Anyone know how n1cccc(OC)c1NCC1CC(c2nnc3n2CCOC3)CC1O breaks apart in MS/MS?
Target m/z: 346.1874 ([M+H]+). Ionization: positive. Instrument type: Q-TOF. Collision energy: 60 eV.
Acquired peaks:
Mass, intensity
106.066, 100
137.072, 66
204.114, 58
160.088, 47
110.048, 29
79.055, 29
77.039, 25
78.034, 23
190.098, 17
107.061, 17
152.083, 16
159.080, 16
